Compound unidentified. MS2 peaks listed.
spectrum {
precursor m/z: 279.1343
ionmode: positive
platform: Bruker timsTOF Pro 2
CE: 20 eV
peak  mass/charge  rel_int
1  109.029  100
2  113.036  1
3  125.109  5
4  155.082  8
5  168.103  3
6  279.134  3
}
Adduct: [M+H]+
Precursor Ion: C14H19N2O4+
Fragments: 155.082 C7H11N2O2+, 125.109 C7H13N2+, 109.029 C6H5O2+
Formula: C14H18N2O4
Rdbe: 7
Groups: amide; imide; furan
Smiles: CCCN(C(=O)c1ccc(C)o1)C1CC(=O)N(C)C1=O
Name: 5-methyl-N-(1-methyl-2,5-dioxopyrrolidin-3-yl)-N-propylfuran-2-carboxamide
